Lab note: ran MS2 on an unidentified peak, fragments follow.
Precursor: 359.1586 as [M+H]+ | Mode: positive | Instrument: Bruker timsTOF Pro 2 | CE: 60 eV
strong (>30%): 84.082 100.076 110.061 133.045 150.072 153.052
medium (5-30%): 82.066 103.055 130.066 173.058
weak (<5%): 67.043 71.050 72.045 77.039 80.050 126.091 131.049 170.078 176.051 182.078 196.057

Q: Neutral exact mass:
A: 358.1504
Q: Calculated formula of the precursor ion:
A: C17H22F3N2O3+
Q: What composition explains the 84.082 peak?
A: C5H10N+
Q: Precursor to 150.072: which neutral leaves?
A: C8H13F2NO3
Q: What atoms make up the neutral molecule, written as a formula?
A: C17H21F3N2O3
Q: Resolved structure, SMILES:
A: CC(=O)N1CCCC(O)(C(=O)NCCc2ccccc2C(F)(F)F)C1
